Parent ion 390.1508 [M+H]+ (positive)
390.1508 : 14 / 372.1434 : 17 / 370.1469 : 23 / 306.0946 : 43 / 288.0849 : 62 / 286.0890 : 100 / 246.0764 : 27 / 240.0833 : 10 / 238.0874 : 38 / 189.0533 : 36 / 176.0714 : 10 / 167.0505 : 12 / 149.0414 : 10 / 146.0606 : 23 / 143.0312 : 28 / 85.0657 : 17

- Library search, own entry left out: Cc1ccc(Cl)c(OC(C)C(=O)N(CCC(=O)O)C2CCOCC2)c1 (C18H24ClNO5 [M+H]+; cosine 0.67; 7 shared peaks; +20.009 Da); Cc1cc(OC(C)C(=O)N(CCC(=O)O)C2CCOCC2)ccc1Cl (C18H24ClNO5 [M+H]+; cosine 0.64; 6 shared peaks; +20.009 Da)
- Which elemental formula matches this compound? C18H22F3NO5
- Best-matching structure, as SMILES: CC(Oc1ccccc1C(F)(F)F)C(=O)N(CCC(=O)O)C1CCOCC1
- MS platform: Bruker timsTOF Pro 2
- Energy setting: stepped 20/40/60 eV
- CCS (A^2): 181.8
